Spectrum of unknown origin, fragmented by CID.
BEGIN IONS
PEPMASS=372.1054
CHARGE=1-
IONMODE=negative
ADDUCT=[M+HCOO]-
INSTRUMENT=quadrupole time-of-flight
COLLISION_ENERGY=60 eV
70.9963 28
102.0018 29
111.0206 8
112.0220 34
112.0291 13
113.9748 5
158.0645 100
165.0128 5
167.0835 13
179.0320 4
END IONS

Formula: C14H21N3O2S2
Smiles: Cc1nc(C)c(C(=O)N2CSCC2C(=O)NC(C)(C)C)s1
Name: N-tert-butyl-3-(2,4-dimethyl-1,3-thiazole-5-carbonyl)-1,3-thiazolidine-4-carboxamide
